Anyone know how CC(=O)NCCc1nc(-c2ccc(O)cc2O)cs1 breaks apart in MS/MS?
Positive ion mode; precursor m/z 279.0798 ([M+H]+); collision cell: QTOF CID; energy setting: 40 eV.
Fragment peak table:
over 30% | 220.043 167.017 139.022 134.037
5 to 30% | 150.037 123.045 149.006 208.043 97.011 178.033 222.040 70.995
